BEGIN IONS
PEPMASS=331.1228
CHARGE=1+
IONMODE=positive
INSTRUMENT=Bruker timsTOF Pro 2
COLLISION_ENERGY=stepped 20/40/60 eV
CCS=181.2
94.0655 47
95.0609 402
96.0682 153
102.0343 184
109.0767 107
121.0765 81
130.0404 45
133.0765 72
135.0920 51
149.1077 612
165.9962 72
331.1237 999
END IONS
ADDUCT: [M+H]+
FORMULA: C16H18N4O2S
FRAGMENTS: 149.1077 C9H13N2+; 102.0343 C7H4N+; 95.0609 C5H7N2+
GROUPS: nitrile; sulfonamide; benzene ring; piperidine; pyrazole
SMILES: Cc1cc(C2CCCCN2S(=O)(=O)c2cccc(C#N)c2)[nH]n1
